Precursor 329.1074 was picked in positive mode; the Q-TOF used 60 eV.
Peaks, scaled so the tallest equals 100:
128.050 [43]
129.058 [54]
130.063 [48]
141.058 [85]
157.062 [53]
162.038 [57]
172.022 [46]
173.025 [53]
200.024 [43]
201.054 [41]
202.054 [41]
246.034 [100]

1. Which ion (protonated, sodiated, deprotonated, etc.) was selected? [M+H]+
2. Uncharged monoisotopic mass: 328.0994
3. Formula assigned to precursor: C16H17N4O2S+
4. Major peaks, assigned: 201.054 C10H7N3O2+
5. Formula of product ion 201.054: C10H7N3O2+
6. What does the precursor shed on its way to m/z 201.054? C6H10NS
7. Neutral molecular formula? C16H16N4O2S
8. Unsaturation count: 11
9. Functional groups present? carboxylic acid; pyridine; pyrazole; thiazole
10. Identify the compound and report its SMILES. CCC(C)n1ncc2c(C(=O)O)cc(C=Cc3cncs3)nc21
